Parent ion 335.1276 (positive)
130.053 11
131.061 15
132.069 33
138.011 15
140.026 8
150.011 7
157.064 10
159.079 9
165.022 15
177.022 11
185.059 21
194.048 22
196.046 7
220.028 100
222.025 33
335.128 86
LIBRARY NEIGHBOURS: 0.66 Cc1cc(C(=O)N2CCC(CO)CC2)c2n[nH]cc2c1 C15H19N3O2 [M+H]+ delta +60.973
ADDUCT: [M+H]+
NEUTRAL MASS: 334.1197
FORMULA: C16H19ClN4O2
SMILES: O=C(Nc1cnn(-c2ccccc2Cl)c1)NC1CCC(O)CC1
NAME: 3-[1-(2-chlorophenyl)-1H-pyrazol-4-yl]-1-(4-hydroxycyclohexyl)urea
INSTRUMENT: Bruker timsTOF Pro 2
COLLISION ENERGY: 20/40/60 eV combined
CCS: 188.6
